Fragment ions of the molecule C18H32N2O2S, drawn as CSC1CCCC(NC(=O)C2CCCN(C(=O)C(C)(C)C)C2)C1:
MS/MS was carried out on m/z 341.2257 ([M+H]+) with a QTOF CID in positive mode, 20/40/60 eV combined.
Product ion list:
81.070  0.157 "C6H9+"
84.081  0.078 "C5H10N+"
111.092  0.175 "C6H11N2+"
112.076  0.044 "C6H10NO+"
129.074  0.192 "C7H13S+"
141.103  0.037 "C7H13N2O+"
168.139  0.039 "C10H18NO+"
196.135  0.110 "C11H18NO2+"
239.158  0.100 "C13H23N2S+"
257.169  0.077 "C13H25N2OS+"
293.223  0.041 "C17H29N2O2+"
341.226  1.000 "C18H33N2O2S+"
CCS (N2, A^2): 184.1
